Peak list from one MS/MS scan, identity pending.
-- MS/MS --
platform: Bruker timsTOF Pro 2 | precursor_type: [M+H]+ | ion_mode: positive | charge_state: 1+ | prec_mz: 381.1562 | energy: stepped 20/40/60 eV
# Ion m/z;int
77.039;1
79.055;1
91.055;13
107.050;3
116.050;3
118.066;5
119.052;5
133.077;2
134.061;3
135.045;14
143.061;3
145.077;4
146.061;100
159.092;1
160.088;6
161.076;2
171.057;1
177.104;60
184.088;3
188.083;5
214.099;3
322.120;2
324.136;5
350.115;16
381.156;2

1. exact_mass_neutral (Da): 380.1485
2. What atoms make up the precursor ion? C20H21N4O4+
3. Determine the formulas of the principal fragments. 350.115 C19H16N3O4+; 177.104 C10H13N2O+; 146.061 C9H8NO+; 135.045 C8H7O2+; 91.055 C7H7+
4. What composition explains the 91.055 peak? C7H7+
5. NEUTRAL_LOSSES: CH5N (methylamine) to 350.115
6. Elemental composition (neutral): C20H20N4O4
7. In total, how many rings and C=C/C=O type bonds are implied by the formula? 13
8. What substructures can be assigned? amide; aniline nitrogen; benzene ring
9. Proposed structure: N(Cc1noc(C2COc3ccccc3O2)n1)c1ccc(C)cc1C(=O)NC
